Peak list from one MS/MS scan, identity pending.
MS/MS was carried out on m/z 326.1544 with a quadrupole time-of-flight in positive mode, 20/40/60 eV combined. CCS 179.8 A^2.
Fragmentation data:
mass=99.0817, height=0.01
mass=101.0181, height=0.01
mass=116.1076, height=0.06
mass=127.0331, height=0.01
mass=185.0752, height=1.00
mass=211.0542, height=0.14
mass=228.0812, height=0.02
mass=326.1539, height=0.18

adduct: [M+H]+
formula: C15H23N3O3S
smiles: CC1(NC(=O)Nc2ncc(C3CCOCC3)s2)CCCOC1
